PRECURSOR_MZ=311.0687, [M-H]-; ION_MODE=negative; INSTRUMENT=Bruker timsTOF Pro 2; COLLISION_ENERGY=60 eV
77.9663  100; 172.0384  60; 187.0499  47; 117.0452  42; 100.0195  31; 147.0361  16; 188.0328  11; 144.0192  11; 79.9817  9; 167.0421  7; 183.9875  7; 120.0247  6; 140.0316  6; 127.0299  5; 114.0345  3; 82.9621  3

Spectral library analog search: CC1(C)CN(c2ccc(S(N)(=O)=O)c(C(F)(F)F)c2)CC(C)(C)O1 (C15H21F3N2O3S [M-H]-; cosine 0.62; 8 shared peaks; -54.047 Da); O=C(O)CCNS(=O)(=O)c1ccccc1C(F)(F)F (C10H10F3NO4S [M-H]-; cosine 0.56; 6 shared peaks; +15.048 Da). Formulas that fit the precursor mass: C11H15F3N2O3S (+1.4 ppm), C8H14ClFN6O4 (+3.4 ppm), C12H14FN4O3P (-8.9 ppm), C8H17Cl2F3N4O (+9.1 ppm); 71 CHNOPSFCl formulas within 10 ppm. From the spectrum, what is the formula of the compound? C11H15F3N2O3S. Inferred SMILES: C(F)(F)(F)c1cc(N(CC)CCO)ccc1S(N)(=O)=O. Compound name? 4-[ethyl(2-hydroxyethyl)amino]-2-(trifluoromethyl)benzene-1-sulfonamide.
